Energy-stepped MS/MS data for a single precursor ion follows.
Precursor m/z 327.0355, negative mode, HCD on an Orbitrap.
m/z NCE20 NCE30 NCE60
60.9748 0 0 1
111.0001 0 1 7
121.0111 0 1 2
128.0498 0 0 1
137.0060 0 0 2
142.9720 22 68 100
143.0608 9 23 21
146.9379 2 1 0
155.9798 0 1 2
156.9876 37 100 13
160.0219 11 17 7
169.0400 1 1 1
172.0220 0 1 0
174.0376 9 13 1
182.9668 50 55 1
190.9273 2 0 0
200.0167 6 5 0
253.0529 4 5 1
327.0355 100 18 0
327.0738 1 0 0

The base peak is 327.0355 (C17H12ClN2OS-) when the collision energy is low and 142.9720 (C6H4ClS-) when it is high.
Q: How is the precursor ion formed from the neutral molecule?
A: [M-H]-
Q: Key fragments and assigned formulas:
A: 182.9668 C8H4ClOS-; 156.9876 C7H6ClS-; 143.0608 C9H7N2-; 142.9720 C6H4ClS-
Q: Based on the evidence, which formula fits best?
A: C17H13ClN2OS
Q: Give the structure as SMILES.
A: O=C(CSc1ccc(Cl)cc1)Nc1cccc2ncccc12
